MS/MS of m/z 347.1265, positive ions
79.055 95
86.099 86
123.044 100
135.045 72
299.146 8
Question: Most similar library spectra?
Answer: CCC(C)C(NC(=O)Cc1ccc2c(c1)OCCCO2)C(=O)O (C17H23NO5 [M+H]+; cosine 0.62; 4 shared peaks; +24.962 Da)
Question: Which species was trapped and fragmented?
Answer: [M+NH4]+
Question: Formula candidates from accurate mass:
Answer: C8H18ClFN7O2P (-1.6 ppm), C14H19NO6S (-1.9 ppm), C15H20FNO2S2 (+2.2 ppm), C11H16F4N3O2P (+3.2 ppm), C11H21Cl2N3O4 (+5.4 ppm); 60 CHNOPSFCl formulas within 10 ppm
Question: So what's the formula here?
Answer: C14H19NO6S
Question: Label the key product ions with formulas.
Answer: 135.045 C8H7O2+, 123.044 C7H7O2+, 79.055 C6H7+
Question: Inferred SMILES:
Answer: CCC(C)C(NS(=O)(=O)c1cc2c(cc1C)OCO2)C(=O)O
Question: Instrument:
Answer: Bruker timsTOF Pro 2
Question: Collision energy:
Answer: 60 eV
Question: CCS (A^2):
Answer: 257.7
